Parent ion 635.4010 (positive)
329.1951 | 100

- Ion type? [2M+Na]+
- Formula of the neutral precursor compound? C16H26N4O2
- From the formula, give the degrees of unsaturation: 6
- MS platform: Bruker timsTOF Pro 2
- Collision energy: 40 eV
- Collision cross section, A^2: 247.3
